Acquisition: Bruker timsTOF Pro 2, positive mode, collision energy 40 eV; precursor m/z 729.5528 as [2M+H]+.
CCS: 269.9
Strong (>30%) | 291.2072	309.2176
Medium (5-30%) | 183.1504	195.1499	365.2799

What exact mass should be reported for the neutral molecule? 364.2726. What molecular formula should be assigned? C21H36N2O3. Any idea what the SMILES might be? CC(C)(C)OC(=O)C1C(CNC2CCN(C(=O)C3CCCC3)C2)C1(C)C.
